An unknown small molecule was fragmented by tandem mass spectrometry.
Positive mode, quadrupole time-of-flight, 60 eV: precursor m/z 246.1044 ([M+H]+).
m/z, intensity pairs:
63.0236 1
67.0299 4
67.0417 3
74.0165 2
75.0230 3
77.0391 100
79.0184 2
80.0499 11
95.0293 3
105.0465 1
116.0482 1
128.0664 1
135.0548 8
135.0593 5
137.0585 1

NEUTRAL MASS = 245.0964
PRECURSOR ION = C13H13FN3O+
FRAGMENTS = 135.0548 C7H7N2O+, 77.0391 C6H5+, 75.0230 C6H3+
DIAGNOSTIC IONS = 77.0391 = phenyl
FORMULA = C13H12FN3O
RDBE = 9
GROUPS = amide, benzene ring, pyrazole, aryl fluoride
SMILES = O=C(Nc1cccc(F)c1)c1cc(C2CC2)[nH]n1
